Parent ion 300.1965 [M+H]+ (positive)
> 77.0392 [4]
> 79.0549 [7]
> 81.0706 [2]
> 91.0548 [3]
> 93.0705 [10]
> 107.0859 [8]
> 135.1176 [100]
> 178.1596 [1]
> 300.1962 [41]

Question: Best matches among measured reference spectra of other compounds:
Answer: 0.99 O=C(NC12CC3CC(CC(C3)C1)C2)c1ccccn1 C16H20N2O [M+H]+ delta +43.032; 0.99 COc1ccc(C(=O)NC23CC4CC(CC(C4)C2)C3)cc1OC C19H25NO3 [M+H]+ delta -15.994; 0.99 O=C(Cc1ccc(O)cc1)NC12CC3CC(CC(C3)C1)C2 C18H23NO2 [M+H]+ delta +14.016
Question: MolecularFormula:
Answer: C19H25NO2
Question: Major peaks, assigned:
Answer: 135.1176 C10H15+; 107.0859 C8H11+; 93.0705 C7H9+; 91.0548 C7H7+; 79.0549 C6H7+; 77.0392 C6H5+
Question: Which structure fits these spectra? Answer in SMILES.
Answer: CC(Oc1ccccc1)C(=O)NC12CC3CC(CC(C3)C1)C2
Question: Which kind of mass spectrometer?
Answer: Bruker timsTOF Pro 2
Question: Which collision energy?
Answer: 20/40/60 eV combined
Question: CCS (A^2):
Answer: 175.2
